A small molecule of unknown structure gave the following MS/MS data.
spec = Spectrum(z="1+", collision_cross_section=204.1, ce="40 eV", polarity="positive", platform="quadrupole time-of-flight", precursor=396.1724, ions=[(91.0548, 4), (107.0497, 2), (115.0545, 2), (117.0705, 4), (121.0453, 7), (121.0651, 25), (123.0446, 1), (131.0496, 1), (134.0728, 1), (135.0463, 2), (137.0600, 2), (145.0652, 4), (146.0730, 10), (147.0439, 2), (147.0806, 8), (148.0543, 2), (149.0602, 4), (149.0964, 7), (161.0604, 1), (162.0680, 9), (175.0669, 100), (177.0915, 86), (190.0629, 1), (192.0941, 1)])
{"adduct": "[M+H]+", "precursor_ion": "C22H23FN3O3+", "fragments": "177.0915 C11H13O2+, 175.0669 C10H8FN2+, 149.0964 C10H13O+, 147.0806 C10H11O+, 121.0651 C8H9O+", "formula": "C22H22FN3O3", "smiles": "COc1ccc(OC)c(C2CC2C(=O)NCc2nc(-c3ccc(F)cc3)c[nH]2)c1"}
